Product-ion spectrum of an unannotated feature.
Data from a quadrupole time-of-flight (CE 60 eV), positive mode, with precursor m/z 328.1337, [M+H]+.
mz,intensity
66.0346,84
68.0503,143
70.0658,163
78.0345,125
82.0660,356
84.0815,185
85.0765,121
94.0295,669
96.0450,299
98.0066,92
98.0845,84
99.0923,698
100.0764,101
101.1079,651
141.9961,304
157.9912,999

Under [M+H]+, neutral M equals 328.1337 - 1.0073 = 327.1264 Da.
Even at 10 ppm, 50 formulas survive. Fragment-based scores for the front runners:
C14H19ClFN5O +0.6 ppm, 92%
C14H21N3O4S +3.5 ppm, 100%
C11H19F2N3O6 +6.8 ppm, 83%
C9H19F2N7O2S -7.6 ppm, 100%
Fragment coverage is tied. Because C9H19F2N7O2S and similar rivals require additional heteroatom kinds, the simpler C14H21N3O4S is chosen (+3.5 ppm; RDBE 6).
The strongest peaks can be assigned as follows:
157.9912 C5H4NO3S+, loss of C9H18N2O
141.9961 C5H4NO2S+, loss of C9H18N2O2
101.1079 C5H13N2+, loss of C9H9NO4S
99.0923 C5H11N2+, loss of C9H11NO4S
96.0450 C5H6NO+, loss of C9H16N2O3S
94.0295 C5H4NO+, loss of C9H18N2O3S
82.0660 C5H8N+, loss of C9H14N2O4S
Cleaved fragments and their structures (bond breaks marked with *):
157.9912 *Oc1ccncc1S(*)(=O)=O
141.9961 *c1ccncc1S(*)(=O)=O
101.1079 *N1CCCN(*)CC1
99.0923 *N1CCCN(*)CC1
It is 1-{4-[(4-ethoxypyridin-3-yl)sulfonyl]-1,4-diazepan-1-yl}ethan-1-one, C14H21N3O4S; SMILES string CCOc1ccncc1S(=O)(=O)N1CCCN(C(C)=O)CC1.
